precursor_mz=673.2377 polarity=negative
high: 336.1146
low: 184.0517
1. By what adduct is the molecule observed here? [2M-H]-
2. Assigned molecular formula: C19H16FN3O2
3. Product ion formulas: 184.0517 C10H6N3O-
4. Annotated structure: O=C(NC1CCc2ccc(O)cc21)c1c[nH]nc1-c1ccccc1F
5. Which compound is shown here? 3-(2-fluorophenyl)-N-(6-hydroxy-2,3-dihydro-1H-inden-1-yl)-1H-pyrazole-4-carboxamide
6. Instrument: Bruker timsTOF Pro 2
7. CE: 40 eV
8. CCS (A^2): 247.9
